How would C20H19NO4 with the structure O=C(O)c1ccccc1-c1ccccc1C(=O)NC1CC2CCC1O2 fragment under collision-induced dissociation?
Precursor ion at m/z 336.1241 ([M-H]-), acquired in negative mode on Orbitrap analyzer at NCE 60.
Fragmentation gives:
m/z | 41.003 | 41.998 | 43.019 | 61.988 | 93.034 | 97.016 | 110.061 | 179.050 | 197.060
Rel. Int. | 4 | 100 | 3 | 4 | 8 | 3 | 3 | 6 | 8
